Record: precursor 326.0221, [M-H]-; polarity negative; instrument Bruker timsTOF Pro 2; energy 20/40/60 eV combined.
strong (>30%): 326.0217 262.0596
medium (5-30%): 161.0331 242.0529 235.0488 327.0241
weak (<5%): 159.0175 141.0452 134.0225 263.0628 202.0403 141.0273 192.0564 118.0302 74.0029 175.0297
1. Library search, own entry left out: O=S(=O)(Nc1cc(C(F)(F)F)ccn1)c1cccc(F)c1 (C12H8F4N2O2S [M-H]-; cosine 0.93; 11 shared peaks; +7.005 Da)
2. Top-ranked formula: C13H8F3N3O2S
3. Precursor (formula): C13H7F3N3O2S-
4. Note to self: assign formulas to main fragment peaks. 161.0331 C6H4F3N2-, 159.0175 C6H2F3N2-
5. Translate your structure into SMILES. N#Cc1cccc(S(=O)(=O)Nc2cc(C(F)(F)F)ccn2)c1
6. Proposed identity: 3-cyano-N-[4-(trifluoromethyl)pyridin-2-yl]benzene-1-sulfonamide
